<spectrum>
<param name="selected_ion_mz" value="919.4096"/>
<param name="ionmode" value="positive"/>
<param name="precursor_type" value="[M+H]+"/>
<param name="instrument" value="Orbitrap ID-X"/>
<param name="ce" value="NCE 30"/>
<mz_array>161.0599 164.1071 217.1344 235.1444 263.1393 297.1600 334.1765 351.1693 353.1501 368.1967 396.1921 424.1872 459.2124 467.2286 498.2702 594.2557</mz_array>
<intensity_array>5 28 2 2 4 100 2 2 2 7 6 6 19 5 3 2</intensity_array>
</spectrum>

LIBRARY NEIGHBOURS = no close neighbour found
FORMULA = C46H58N6O14
CLASS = Amino acids, peptides, and analogues
NP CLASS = Amino acids and Peptides / Oligopeptides
NAME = RA-XII
SMILES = COc1ccc(CC2C(=O)NC(C)C(=O)N(C)C3Cc4ccc(cc4)Oc4cc(ccc4OC4OC(CO)C(O)C(O)C4O)CC(C(=O)NC(C)C(=O)NC(C)C(=O)N2C)N(C)C3=O)cc1
MAIN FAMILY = Rubiaceae
